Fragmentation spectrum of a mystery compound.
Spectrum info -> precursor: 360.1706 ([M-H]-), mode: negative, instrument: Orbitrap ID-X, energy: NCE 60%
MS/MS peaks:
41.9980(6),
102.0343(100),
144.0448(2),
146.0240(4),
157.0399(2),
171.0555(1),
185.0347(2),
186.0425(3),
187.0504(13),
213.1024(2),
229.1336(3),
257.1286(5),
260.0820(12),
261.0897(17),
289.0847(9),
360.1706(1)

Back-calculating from [M-H]-, 360.1706 + 1.0073 yields a neutral mass of 361.1779 Da.
27 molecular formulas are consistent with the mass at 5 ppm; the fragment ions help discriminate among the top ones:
C15H20FN9O +1.1 ppm, 81%
C14H27N5O4S -1.4 ppm, 75%
C22H23N3O2 -3.2 ppm, 100%
C13H25FN7O2P -3.5 ppm, 76%
C14H25ClFN7O -4.0 ppm, 82%
Formula C22H23N3O2 matches the most product ion signal (-3.2 ppm, 13 rings plus double bonds).
Taking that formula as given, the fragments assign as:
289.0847 C17H11N3O2-, loss of C5H11
260.0820 C16H10N3O-, loss of C6H12O
257.1286 C15H17N2O2-, loss of C7H5N
187.0504 C10H7N2O2-, loss of C12H15N
102.0343 C7H4N-, loss of C15H18N2O2
41.9980 CNO-, loss of C21H22N2O; cyanate
Substructures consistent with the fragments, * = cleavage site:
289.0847 *N1C(=O)CCc2cc(NC(=O)c3ccc(C#N)cc3)ccc21
257.1286 *C(=O)Nc1ccc2c(c1)CCC(=O)N2CCC(C)C
187.0504 *C(=O)Nc1ccc2c(c1)CCC(=O)N2*
102.0343 *c1ccc(C#N)cc1
Conclusion: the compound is CC(C)CCN1C(=O)CCc2cc(NC(=O)c3ccc(C#N)cc3)ccc21, formula C22H23N3O2.
